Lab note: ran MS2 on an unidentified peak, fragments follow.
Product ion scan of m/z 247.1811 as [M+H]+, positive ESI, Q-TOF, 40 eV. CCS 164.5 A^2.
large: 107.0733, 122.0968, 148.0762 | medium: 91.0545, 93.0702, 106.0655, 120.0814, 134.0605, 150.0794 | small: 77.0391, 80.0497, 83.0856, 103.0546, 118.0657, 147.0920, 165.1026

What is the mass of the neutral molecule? 246.1732. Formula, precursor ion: C15H23N2O+. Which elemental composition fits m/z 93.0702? C7H9+. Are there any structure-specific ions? 77.0391 = phenyl. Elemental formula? C15H22N2O. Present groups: amide, aniline nitrogen, benzene ring. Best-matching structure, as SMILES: CNc1ccc(C(=O)NC2CCCCC2)cc1C.
